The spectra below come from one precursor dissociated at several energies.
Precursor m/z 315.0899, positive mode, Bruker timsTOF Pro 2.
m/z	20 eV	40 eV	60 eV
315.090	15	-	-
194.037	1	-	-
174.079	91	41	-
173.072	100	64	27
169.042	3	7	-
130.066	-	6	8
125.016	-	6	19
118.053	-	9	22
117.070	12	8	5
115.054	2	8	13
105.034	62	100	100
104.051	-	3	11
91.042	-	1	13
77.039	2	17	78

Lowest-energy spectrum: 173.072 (C10H9N2O+) on top. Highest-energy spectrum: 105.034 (C7H5O+) on top.
ADDUCT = [M+H]+
FRAGMENTS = 174.079 C10H10N2O+; 173.072 C10H9N2O+; 125.016 C7H6Cl+; 118.053 C7H6N2+; 117.070 C9H9+; 115.054 C9H7+; 105.034 C7H5O+; 77.039 C6H5+
FORMULA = C17H15ClN2O2
SMILES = Cc1cc(OC(C)c2nnc(-c3ccccc3)o2)ccc1Cl
